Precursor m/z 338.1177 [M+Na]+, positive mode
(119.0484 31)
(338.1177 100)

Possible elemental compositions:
C18H21NO2S (-2.6 ppm), C10H23ClFN5OS (-3.5 ppm), C10H20ClF2N5O2 (+3.6 ppm); 21 CHNOPSFCl formulas within 5 ppm
Which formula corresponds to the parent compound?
C18H21NO2S
In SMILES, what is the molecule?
C1(c2ccsc2)CCN(C(=O)COc2ccccc2C)CC1
Which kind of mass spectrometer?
Orbitrap ID-X
Which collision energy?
NCE 20
